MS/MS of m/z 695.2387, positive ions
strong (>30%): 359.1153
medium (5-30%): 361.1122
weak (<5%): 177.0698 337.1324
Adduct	[2M+Na]+
Formula	C15H20N4O3S
Rdbe	8
Groups	tertiary amine; sulfonamide; benzene ring; piperazine
Smiles	Cc1cccc(-c2nc(CN3CCN(S(C)(=O)=O)CC3)no2)c1
Instrument	Bruker timsTOF Pro 2
Collision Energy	20 eV
Ccs	243.6
